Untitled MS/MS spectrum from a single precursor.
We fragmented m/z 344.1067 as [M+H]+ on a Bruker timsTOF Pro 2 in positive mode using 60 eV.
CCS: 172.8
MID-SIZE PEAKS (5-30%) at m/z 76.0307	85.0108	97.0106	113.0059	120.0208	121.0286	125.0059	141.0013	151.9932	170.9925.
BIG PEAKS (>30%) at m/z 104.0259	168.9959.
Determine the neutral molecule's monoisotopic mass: 343.0991
What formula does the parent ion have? C17H18N3O3S+
Top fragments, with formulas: 168.9959 C7H5O3S+; 97.0106 C5H5S+; 76.0307 C6H4+
Deduce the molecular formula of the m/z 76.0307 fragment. C6H4+
Product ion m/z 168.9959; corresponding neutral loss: C10H13N3
Which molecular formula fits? C17H17N3O3S
Note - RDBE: 11
Which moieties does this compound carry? amide; sulfone; benzene ring; imidazole
Top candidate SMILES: CCCS(=O)(=O)c1ccccc1C(=O)Nc1nc2ccccc2[nH]1
Compound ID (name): N-(1H-1,3-benzodiazol-2-yl)-2-(propane-1-sulfonyl)benzamide
